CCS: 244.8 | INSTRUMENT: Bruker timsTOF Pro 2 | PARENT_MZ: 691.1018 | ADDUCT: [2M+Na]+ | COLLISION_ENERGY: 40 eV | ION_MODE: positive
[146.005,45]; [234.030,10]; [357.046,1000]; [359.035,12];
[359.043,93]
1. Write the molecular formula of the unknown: C14H14N4O2S2
2. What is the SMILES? Cc1ccsc1-c1nnc(SC(C)c2nc(C3CC3)no2)o1
